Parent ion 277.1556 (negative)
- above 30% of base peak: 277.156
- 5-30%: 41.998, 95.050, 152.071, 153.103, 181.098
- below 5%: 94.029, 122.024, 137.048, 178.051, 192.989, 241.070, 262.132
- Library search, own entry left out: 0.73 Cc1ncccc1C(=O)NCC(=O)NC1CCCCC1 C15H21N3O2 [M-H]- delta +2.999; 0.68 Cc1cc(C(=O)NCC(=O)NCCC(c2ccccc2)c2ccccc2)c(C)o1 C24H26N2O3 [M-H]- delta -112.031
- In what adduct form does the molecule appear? [M-H]-
- Formula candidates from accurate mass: C15H22N2O3 (-0.6 ppm), C10H23ClN6O (+2.5 ppm), C12H23FN2O4 (-4.7 ppm); 7 CHNOPSFCl formulas within 5 ppm
- Determine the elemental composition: C15H22N2O3
- Looking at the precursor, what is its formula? C15H21N2O3-
- Is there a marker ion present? 41.998 = cyanate
- Calculate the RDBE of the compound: 6
- Which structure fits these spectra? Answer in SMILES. Cc1coc(C)c1C(=O)NCC(=O)NC1CCCCC1
- Known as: N-cyclohexyl-2-[(2,4-dimethylfuran-3-yl)formamido]acetamide
- Instrument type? Orbitrap ID-X
- Which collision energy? merged NCE 20/45/60
